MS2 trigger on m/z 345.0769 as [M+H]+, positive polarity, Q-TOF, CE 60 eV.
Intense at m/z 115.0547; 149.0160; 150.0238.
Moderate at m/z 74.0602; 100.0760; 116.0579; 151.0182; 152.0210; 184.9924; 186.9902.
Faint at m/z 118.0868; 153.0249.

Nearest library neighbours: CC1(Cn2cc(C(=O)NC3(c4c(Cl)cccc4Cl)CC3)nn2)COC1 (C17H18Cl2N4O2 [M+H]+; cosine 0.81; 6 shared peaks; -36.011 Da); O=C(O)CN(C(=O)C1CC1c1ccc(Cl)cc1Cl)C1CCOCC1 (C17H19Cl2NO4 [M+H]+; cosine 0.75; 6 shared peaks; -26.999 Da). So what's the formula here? C15H18Cl2N2O3. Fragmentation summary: 184.9924 C9H7Cl2+, 150.0238 C9H7Cl+, 149.0160 C9H6Cl+, 118.0868 C5H12NO2+, 115.0547 C9H7+, 100.0760 C5H10NO+, 74.0602 C3H8NO+. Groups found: alcohol, urea, benzene ring, morpholine, aryl chloride. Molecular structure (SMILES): C1Cc2c(ccc(Cl)c2Cl)C1NC(=O)N1CCOC(CO)C1. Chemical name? N-(4,5-dichloro-2,3-dihydro-1H-inden-1-yl)-2-(hydroxymethyl)morpholine-4-carboxamide.
